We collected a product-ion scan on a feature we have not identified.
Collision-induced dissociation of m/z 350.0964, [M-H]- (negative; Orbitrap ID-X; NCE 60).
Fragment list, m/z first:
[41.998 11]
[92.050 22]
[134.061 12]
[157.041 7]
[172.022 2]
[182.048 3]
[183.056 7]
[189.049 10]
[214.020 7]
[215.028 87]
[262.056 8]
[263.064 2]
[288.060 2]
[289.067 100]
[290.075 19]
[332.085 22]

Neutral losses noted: H2O (water) to 332.085. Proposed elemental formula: C19H17N3O2S. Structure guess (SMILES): c1c(-c2cccs2)ccc(N)c1NC(=O)c1ccc(NC(C)=O)cc1.
